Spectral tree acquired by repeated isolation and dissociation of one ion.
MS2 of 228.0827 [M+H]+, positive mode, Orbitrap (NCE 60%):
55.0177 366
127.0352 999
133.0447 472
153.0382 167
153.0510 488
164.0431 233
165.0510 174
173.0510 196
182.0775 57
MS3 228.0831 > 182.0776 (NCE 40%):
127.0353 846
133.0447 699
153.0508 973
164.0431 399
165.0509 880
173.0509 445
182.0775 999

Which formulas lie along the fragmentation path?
C11H12F2NO2+ -(CH2O2)-> C10H10F2N+
Formula	C11H11F2NO2
Smiles	O=C(O)C1CNCC1c1ccc(F)cc1F
Name	(3S,4R)-4-(2,4-DIFLUOROPHENYL)PYRROLIDINE-3-CARBOXYLIC ACID
